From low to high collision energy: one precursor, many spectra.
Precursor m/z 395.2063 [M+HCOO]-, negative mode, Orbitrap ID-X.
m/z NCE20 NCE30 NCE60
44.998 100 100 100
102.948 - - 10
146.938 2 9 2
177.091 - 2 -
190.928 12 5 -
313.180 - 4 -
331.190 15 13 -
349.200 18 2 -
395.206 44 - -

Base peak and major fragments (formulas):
349.200 C20H29O5-, 331.190 C20H27O4-
Elemental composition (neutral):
C20H30O5
Any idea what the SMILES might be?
C12CC(O)C34C(=O)C(=C)C(CCC3C1(CO)C(O)CCC2(C)C)C4O
Compound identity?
kamebakaurin
